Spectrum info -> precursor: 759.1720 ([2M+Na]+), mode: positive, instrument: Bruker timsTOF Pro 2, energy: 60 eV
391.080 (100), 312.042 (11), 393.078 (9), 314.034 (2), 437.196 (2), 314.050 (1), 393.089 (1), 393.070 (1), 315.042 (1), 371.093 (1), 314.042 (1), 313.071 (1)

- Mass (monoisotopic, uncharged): 368.0903
- Formula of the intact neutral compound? C18H16ClF3N2O
